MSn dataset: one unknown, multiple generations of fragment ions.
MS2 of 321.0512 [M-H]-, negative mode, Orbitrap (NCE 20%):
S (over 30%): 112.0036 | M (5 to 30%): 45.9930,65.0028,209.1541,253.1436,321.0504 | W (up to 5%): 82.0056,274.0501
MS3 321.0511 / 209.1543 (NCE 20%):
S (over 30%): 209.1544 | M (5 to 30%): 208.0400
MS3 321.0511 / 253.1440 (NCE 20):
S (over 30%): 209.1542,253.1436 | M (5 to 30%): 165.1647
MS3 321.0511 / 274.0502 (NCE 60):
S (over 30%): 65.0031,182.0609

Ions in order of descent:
C17H9N2O5-, minus HNO2 gives C17H8NO3-
Formula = C17H10N2O5
Smiles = O=C(Nc1ccc2c(c1)oc1ccccc12)c1ccc([N+](=O)[O-])o1
